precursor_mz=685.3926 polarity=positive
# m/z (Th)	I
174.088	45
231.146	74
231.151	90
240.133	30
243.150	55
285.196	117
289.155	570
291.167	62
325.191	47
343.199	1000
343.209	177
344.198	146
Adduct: [2M+H]+
Formula: C20H26N2O3
Fragments: 289.155 C16H21N2O3+; 285.196 C18H25N2O+; 231.151 C14H19N2O+
Name: 1-(2-{1-[2-(cyclopropylmethoxy)acetyl]-2,3-dihydro-1H-indol-3-yl}ethyl)pyrrolidin-2-one
Smiles: O=C1CCCN1CCC1CN(C(=O)COCC2CC2)c2ccccc21
Instrument: Bruker timsTOF Pro 2
Collision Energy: 40 eV
